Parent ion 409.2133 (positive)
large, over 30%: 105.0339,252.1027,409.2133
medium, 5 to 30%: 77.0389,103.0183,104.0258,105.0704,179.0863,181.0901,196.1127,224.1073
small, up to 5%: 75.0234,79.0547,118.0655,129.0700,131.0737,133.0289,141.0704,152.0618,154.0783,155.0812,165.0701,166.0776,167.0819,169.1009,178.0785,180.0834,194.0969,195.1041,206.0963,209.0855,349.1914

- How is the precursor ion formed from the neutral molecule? [M+H]+
- Which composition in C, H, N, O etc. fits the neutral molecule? C24H28N2O4
- Which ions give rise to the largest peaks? 252.1027 C16H14NO2+, 196.1127 C14H14N+, 181.0901 C13H11N+, 105.0339 C7H5O+, 77.0389 C6H5+
- Annotated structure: COC(=O)C1(C)CN(C(=O)c2ccc(C(=O)NCc3cccc(C)c3)cc2)CC1C
- Instrument: Bruker timsTOF Pro 2
- Which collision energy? stepped 20/40/60 eV
- Collision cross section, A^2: 216.8
